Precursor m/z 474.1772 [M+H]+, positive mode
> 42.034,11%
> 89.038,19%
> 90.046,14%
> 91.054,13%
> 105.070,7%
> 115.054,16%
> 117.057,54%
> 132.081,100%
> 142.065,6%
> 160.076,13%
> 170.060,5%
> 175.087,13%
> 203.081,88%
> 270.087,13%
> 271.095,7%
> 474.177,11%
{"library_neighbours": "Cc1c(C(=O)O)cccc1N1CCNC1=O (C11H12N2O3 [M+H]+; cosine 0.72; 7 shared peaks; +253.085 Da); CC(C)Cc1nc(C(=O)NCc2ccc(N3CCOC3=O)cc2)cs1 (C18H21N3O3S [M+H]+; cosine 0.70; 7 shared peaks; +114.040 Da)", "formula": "C25H23N5O5", "smiles": "Cc1cc(-c2cc(C(=O)NCc3cccc(C4(C)NC(=O)NC4=O)c3)c3c(C)noc3n2)c(C)o1", "instrument": "Orbitrap ID-X, MSn scans merged into one pseudo-MS2", "collision_energy": "stepped or merged NCE 20/30/40/60"}
